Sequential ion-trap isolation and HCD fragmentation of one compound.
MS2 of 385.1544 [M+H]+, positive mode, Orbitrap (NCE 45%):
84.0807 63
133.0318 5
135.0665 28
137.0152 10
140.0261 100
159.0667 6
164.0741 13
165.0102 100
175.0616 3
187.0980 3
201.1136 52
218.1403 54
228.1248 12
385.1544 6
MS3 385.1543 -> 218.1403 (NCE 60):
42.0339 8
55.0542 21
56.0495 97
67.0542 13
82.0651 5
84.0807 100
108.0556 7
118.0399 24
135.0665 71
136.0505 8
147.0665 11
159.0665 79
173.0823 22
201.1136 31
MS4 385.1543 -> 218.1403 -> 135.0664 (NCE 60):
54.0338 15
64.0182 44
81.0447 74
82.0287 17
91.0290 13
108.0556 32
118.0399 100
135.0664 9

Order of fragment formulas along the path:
C19H22ClN6O+ -(C8H6ClNO)-> C11H16N5+ -(C5H9N)-> C6H7N4+
{"formula": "C19H21ClN6O", "smiles": "O=C(CNc1cccc(Cl)c1)NC1CCCN(c2ncnc3[nH]ccc23)C1", "name": "BTK IN-1"}
